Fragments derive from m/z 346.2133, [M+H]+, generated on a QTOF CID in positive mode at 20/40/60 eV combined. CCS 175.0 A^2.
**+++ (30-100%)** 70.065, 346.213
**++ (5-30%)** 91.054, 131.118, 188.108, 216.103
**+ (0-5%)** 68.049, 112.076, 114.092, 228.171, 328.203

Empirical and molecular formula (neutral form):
C19H27N3O3
Q: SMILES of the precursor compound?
CN1CCOC(CNC(=O)C2CCCN2C(=O)Cc2ccccc2)C1
